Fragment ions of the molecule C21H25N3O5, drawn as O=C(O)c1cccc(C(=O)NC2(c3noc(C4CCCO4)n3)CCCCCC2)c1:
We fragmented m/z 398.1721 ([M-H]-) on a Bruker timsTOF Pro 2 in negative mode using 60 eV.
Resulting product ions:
121.0402   100 "C6H5N2O-",
123.0044   75,
139.0516   63 "C6H7N2O2-",
202.1134   4,
253.0014   4,
309.1655   4
